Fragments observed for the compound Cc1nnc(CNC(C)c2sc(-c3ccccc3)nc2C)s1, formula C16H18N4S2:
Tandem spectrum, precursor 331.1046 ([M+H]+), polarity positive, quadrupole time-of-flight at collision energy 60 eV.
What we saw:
> 30 %:
101.017 [C3H5N2S+], 104.051, 176.054 [C10H10NS+]
5–30 %:
65.039, 73.011, 99.027, 177.053, 202.067
≤ 5 %:
65.041, 70.997, 77.037 [C6H5+], 91.056, 97.012, 99.024, 113.017 [C4H5N2S+], 178.050
CCS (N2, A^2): 172.7
